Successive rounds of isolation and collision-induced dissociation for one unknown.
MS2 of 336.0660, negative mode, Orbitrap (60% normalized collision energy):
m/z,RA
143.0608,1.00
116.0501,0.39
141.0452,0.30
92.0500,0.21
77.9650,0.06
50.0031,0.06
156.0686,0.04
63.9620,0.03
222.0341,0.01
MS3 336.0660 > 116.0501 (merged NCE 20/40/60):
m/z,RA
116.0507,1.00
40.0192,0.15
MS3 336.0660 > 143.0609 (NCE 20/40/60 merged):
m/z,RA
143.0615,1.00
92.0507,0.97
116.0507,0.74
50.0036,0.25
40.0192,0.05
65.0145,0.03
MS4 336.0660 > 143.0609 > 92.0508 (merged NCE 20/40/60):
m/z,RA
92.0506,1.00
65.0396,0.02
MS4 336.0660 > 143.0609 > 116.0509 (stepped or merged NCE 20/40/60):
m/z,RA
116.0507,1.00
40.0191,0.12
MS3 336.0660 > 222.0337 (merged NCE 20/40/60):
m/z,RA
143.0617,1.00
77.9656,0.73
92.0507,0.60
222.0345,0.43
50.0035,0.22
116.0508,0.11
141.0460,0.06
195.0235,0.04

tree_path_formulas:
C14H14N3O5S- -(C5H7NO5S)-> C9H7N2- -(C3HN)-> C6H6N-
C14H14N3O5S- -(C5H7NO5S)-> C9H7N2- -(CHN)-> C8H6N-
C14H14N3O5S- -(C5H6O3)-> C9H8N3O2S-
Fragmented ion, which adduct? [M-H]-. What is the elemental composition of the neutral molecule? C14H15N3O5S. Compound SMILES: O=C(O)C1(NS(=O)(=O)c2cnn(-c3ccccc3)c2)CCOC1.
